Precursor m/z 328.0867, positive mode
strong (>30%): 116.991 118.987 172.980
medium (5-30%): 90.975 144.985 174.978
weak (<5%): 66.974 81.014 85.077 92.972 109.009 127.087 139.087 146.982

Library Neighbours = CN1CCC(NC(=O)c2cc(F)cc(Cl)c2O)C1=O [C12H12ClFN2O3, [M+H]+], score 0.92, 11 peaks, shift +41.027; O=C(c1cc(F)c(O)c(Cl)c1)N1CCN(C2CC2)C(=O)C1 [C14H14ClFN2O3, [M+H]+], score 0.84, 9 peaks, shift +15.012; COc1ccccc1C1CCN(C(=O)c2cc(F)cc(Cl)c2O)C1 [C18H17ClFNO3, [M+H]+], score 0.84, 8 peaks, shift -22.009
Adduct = [M+H]+
Formula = C14H15ClFN3O3
Smiles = CC(C)c1noc(CCNC(=O)c2cc(F)cc(Cl)c2O)n1
Name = 3-chloro-5-fluoro-2-hydroxy-N-{2-[3-(propan-2-yl)-1,2,4-oxadiazol-5-yl]ethyl}benzamide
Instrument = Bruker timsTOF Pro 2
Collision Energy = 60 eV
Ccs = 172.2
